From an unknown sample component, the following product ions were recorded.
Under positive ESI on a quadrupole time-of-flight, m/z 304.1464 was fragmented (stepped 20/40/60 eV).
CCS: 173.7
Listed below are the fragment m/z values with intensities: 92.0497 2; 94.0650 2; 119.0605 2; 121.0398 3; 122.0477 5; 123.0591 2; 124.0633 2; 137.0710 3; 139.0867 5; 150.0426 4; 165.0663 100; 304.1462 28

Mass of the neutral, [M+H]+ basis: 304.1464 - 1.0073 = 303.1391 Da
formula_candidates=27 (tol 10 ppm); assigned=C16H18FN3O2; error=+2.7 ppm; rdbe=9
Product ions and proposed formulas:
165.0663 C8H9N2O2+, loss of C8H10FN
150.0426 C7H6N2O2+, loss of C9H13FN
139.0867 C7H11N2O+, loss of C9H8FNO
122.0477 C6H6N2O+, loss of C10H13FNO
121.0398 C6H5N2O+, loss of C10H14FNO
Observed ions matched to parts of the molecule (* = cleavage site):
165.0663 *C(=O)Nc1cn(C)c(=O)cc1C
139.0867 *Nc1cn(C)c(=O)cc1C
The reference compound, Cc1cc(=O)n(C)cc1NC(=O)NCCc1ccccc1F, has the formula C16H18FN3O2.
